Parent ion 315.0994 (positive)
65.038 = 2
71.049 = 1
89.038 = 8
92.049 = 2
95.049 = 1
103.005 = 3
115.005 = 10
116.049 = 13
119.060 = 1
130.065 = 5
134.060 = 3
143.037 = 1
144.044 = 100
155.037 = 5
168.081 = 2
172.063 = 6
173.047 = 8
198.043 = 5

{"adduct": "[M+H]+", "neutral_mass": "314.0934", "formula": "C16H15ClN4O", "precursor_ion": "C16H16ClN4O+", "fragments": "144.044 C9H6NO+, 116.049 C8H6N+, 115.005 C4H4ClN2+", "rdbe": "11", "smiles": "O=C(c1cc2ccccc2[nH]1)N1CC(Cn2cc(Cl)cn2)C1", "name": "2-{3-[(4-chloro-1H-pyrazol-1-yl)methyl]azetidine-1-carbonyl}-1H-indole", "instrument": "Orbitrap ID-X", "collision_energy": "60% (normalized)"}
